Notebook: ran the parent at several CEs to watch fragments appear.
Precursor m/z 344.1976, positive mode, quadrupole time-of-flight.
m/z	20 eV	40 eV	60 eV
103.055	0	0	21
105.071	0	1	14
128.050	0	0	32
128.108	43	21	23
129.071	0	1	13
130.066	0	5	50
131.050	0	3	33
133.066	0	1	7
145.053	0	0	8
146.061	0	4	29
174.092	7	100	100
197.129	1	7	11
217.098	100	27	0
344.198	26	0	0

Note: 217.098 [C12H13N2O2+] is the top peak at low CE, replaced by 174.092 [C11H12NO+] once the energy is high.
Which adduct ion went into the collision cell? [M+H]+. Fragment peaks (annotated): 217.098 C12H13N2O2+, 197.129 C10H17N2O2+, 174.092 C11H12NO+, 146.061 C9H8NO+, 131.050 C9H7O+, 130.066 C9H8N+, 129.071 C10H9+, 128.108 C7H14NO+. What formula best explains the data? C19H25N3O3. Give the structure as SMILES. O=C(NCCN1CCc2ccccc2C1=O)N1CCC2(CCOC2)C1. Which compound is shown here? N-[2-(1-oxo-1,2,3,4-tetrahydroisoquinolin-2-yl)ethyl]-2-oxa-7-azaspiro[4.4]nonane-7-carboxamide.
